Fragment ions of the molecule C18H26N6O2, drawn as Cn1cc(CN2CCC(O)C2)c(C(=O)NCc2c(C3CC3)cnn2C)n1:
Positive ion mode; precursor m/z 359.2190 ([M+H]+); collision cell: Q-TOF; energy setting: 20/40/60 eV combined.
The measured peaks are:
359.2208:999 = C18H27N6O2+; 135.0923:212 = C8H11N2+; 243.1250:201 = C13H15N4O+; 187.0983:121 = C10H11N4+; 199.0988:81 = C11H11N4+; 215.1302:70;
123.0560:53 = C6H7N2O+; 172.0764:48; 94.0657:45; 186.0918:37; 272.1517:35 = C14H18N5O+; 119.0612:33 = C7H7N2+
Ion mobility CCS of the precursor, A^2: 188.9
